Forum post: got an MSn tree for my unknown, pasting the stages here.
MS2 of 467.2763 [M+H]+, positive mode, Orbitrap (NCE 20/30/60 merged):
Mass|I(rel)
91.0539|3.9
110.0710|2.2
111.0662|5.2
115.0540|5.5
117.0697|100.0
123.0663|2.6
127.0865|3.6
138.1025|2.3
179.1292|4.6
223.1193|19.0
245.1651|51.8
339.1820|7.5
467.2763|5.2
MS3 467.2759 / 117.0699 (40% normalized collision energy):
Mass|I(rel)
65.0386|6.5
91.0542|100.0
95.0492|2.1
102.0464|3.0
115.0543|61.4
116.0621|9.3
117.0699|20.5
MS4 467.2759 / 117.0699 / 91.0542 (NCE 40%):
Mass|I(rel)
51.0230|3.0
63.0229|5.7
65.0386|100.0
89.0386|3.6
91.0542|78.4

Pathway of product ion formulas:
C25H35N6O3+, minus C16H26N6O3 gives C9H9+, minus C2H2 gives C7H7+
1. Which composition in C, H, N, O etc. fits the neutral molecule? C25H34N6O3
2. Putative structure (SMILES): CC(=O)N1CCN(Cc2ccc(C(C)Nc3nccc(N4C(=O)OCC4C(C)C)n3)cc2)CC1
3. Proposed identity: Mutant IDH1 inhibitor
